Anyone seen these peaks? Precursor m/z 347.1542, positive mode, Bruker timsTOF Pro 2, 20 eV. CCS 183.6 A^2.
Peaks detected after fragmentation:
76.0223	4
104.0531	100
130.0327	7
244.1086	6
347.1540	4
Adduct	[M+H]+
Neutral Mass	346.1463
Candidate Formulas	C17H22N4O2S (+1.7 ppm), C15H27N2O3PS (-3.1 ppm), C13H22N4O7 (-5.6 ppm); 70 CHNOPSFCl formulas within 10 ppm
Formula	C17H22N4O2S
Fragments	244.1086 C13H14N3O2+; 130.0327 C5H8NOS+; 104.0531 C4H10NS+; 76.0223 C2H6NS+
Groups	urea; thioether; benzene ring
Smiles	CCc1noc(-c2ccc(CCNC(=O)N3CCSCC3)cc2)n1
